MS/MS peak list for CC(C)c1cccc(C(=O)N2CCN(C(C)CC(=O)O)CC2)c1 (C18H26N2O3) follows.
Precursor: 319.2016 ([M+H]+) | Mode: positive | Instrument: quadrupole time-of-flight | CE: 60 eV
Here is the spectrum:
• (91.0545 100%) [C7H7+]
• (119.0858 29%) [C9H11+]
• (147.0811 20%) [C10H11O+]
• (117.0702 12%) [C9H9+]
• (103.0546 8%) [C8H7+]
• (104.0621 8%) [C8H8+]
• (77.0385 8%) [C6H5+]
• (115.0550 5%) [C9H7+]
• (79.0543 5%) [C6H7+]
• (93.0702 4%) [C7H9+]
CCS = 185.8
